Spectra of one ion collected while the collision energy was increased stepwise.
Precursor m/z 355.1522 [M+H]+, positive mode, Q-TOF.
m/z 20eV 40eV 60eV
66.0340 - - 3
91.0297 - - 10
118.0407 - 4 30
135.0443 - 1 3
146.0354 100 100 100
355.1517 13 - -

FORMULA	C17H18N6O3
SMILES	CC1CN(C(=O)c2cnn3cccnc23)CC(c2nc(C3CC3)no2)O1
